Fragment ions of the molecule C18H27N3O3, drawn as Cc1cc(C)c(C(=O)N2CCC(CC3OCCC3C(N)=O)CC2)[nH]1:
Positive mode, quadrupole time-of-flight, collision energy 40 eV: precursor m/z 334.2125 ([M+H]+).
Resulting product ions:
213.160(100)
122.060(78)
196.134(43)
110.097(21)
195.150(18)
178.123(13)
168.139(11)
